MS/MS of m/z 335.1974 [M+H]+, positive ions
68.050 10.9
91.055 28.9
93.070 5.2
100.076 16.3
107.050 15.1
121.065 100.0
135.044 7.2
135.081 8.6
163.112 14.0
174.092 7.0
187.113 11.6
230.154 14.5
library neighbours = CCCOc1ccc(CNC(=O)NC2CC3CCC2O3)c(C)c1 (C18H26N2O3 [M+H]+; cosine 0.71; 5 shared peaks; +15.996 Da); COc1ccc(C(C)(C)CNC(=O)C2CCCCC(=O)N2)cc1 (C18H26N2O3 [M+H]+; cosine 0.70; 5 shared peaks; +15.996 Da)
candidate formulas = C15H27FN2O5 (-0.8 ppm), C19H22N6 (-1.4 ppm), C18H26N2O4 (+2.6 ppm), C14H28FN4O2P (-9.8 ppm); 29 CHNOPSFCl formulas within 10 ppm
formula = C18H26N2O4
fragments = 230.154 C15H20NO+; 163.112 C11H15O+; 135.081 C9H11O+; 135.044 C8H7O2+; 107.050 C7H7O+; 100.076 C5H10NO+; 91.055 C7H7+; 68.050 C4H6N+
name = (2S,4S)-1-[2-(2-tert-butylphenoxy)acetyl]-4-methoxypyrrolidine-2-carboxamide
smiles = COC1CC(C(N)=O)N(C(=O)COc2ccccc2C(C)(C)C)C1
instrument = Bruker timsTOF Pro 2
collision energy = 40 eV
ccs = 180.4
